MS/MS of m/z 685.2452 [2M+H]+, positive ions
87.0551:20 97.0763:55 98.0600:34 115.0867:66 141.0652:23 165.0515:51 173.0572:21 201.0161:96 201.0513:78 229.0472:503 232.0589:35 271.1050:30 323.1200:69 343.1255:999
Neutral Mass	342.1191
Formula	C16H17F3N2O3
Fragments	323.1200 C16H17F2N2O3+, 229.0472 C11H8F3O2+, 201.0161 C9H4F3O2+, 165.0515 C10H7F2+, 115.0867 C5H11N2O+, 98.0600 C5H8NO+, 97.0763 C5H9N2+
Smiles	C=CCOc1ccc(C(F)(F)F)cc1C(=O)N1CCNC(=O)CC1
Instrument	Bruker timsTOF Pro 2
Collision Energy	20/40/60 eV combined
Ccs	247.6
